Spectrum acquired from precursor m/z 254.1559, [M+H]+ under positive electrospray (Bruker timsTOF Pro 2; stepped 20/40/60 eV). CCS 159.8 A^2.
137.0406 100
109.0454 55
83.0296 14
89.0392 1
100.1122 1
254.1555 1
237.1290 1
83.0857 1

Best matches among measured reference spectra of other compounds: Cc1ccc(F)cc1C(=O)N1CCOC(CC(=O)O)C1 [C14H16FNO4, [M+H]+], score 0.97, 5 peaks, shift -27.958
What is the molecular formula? C14H20FNO2
Key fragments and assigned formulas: 137.0406 C8H6FO+; 109.0454 C7H6F+
Best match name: 4-fluoro-N-(1-hydroxy-4-methylpentan-2-yl)-2-methylbenzamide
Propose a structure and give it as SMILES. Cc1cc(F)ccc1C(=O)NC(CO)CC(C)C
